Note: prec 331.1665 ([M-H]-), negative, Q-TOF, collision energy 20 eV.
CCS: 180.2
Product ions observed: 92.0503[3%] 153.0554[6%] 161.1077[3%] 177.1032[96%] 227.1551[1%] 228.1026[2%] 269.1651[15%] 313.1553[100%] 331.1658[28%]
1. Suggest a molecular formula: C18H24N2O4
2. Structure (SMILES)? CCCNC(=O)c1ccccc1NC(=O)CC1(C(=O)O)CCCC1
